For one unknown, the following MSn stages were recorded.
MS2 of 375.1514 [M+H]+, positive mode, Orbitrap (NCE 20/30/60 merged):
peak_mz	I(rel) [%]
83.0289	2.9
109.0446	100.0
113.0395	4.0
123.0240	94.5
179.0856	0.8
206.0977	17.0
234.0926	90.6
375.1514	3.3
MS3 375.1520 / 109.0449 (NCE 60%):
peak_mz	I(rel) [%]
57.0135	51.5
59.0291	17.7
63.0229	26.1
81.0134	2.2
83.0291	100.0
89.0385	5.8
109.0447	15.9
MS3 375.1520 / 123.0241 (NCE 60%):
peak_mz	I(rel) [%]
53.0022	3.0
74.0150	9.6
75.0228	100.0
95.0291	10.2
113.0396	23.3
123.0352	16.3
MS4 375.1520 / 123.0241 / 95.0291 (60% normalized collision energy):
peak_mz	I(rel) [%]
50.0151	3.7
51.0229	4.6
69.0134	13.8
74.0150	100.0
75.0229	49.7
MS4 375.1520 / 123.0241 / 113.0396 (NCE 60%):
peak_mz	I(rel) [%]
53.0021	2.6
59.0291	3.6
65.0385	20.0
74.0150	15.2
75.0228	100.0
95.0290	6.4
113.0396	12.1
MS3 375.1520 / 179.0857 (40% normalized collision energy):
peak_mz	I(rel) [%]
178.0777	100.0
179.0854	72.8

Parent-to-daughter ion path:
C20H21F2N2O3+, minus C13H15FN2O3 gives C7H6F+
C20H21F2N2O3+, minus C13H17FN2O2 gives C7H4FO+, minus CO gives C6H4F+
Best-fit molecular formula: C20H20F2N2O3
Molecular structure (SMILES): O=C(NOCc1ccc(F)cc1)C1CCCN(C(=O)c2ccc(F)cc2)C1
